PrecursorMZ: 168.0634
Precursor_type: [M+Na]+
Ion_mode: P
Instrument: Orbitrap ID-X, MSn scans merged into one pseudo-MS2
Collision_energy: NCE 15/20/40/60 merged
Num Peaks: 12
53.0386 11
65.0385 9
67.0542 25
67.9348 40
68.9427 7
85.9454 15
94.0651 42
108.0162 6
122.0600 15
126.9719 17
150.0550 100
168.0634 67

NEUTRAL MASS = 145.0739
PRECURSOR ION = C6H11NNaO3+
FRAGMENTS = 53.0386 C4H5+
FORMULA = C6H11NO3
RDBE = 2
CLASS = Carboxylic acids and derivatives / Amino acids, peptides, and analogues
NP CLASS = Fatty acids > Fatty Acids and Conjugates
GROUPS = carboxylic acid; amide
SMILES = C(CNC(C)=O)CC(=O)O
NAME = 4-Acetamidobutyric acid
